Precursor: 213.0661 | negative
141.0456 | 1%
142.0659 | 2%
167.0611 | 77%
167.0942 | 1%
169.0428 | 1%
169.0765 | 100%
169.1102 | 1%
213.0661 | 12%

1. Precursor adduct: [M-H]-
2. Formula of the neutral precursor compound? C12H10N2O2
3. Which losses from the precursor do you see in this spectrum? CO2 (carbon dioxide) to 169.0765, CH2O2 (formic acid (or H2O + CO)) to 167.0611
4. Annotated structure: Nc1c(C(=O)O)ccnc1-c1ccccc1
5. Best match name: 3-amino-2-phenylpyridine-4-carboxylic acid
6. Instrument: Orbitrap ID-X
7. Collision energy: merged NCE 20/30/60
